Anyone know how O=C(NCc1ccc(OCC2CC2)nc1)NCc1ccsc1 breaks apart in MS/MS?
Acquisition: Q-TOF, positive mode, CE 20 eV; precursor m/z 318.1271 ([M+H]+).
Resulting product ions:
strong (>30%): 264.0807
medium (5-30%): 96.0448 108.0446 151.0510 266.0776 318.1278
weak (<5%): 157.0433 211.0903
